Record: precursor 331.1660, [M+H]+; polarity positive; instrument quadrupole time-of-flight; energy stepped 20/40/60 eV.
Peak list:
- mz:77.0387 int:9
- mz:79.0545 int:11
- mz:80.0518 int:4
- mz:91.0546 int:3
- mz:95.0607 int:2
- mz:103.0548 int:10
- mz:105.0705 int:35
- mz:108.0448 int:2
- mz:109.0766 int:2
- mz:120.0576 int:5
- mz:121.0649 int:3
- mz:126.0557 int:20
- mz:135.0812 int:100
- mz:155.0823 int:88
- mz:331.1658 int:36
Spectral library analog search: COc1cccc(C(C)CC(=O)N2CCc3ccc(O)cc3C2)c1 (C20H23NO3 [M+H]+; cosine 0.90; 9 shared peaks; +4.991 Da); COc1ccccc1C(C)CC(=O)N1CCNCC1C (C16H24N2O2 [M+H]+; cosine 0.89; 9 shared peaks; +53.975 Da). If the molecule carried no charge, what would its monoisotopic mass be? 330.1580. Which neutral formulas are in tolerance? C11H19F5N6 (-1.2 ppm), C18H22N2O4 (+2.3 ppm), C12H23N6O3P (+5.4 ppm), C11H19FN8O3 (+7.0 ppm); 48 CHNOPSFCl formulas within 10 ppm. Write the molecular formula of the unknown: C18H22N2O4. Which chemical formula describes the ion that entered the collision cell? C18H23N2O4+. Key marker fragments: 91.0546 = benzyl/tropylium; 77.0387 = phenyl. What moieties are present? amide, alcohol, methoxy, benzene ring. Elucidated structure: COc1ccccc1C(C)CC(=O)N1CC(c2cc(CO)on2)C1. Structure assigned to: 1-{3-[5-(hydroxymethyl)-1,2-oxazol-3-yl]azetidin-1-yl}-3-(2-methoxyphenyl)butan-1-one.
